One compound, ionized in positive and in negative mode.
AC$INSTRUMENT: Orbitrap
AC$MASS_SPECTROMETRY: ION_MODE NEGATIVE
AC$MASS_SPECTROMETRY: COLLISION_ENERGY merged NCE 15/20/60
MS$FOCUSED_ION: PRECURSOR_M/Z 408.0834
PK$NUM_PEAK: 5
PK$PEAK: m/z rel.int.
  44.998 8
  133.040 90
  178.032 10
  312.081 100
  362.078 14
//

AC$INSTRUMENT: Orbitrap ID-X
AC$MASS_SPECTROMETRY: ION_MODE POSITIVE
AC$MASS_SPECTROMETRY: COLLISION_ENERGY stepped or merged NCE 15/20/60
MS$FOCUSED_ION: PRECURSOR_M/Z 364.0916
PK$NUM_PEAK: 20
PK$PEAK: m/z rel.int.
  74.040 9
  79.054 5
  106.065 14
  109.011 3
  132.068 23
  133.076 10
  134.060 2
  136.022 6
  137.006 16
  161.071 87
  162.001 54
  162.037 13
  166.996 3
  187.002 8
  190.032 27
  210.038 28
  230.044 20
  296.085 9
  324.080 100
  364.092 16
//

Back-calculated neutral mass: 363.0852 from 408.0834 as [M+HCOO]-, 363.0843 from 364.0916 as [M+H]+.
{"formula": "C17H15F2N3O2S", "fragments": "from the [M+HCOO]- precursor, 362.078 C17H14F2N3O2S-; 312.081 C16H14N3O2S-", "smiles": "O=C(NCCn1cc(-c2ccoc2)cn1)c1ccccc1SC(F)F"}
